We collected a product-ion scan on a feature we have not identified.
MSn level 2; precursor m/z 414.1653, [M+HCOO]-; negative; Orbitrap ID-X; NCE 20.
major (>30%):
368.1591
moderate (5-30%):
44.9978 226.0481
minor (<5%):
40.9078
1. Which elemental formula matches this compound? C18H22F3N3O2
2. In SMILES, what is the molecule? O=C(CCC1CCNC1)NC1CC(=O)N(c2cccc(C(F)(F)F)c2)C1
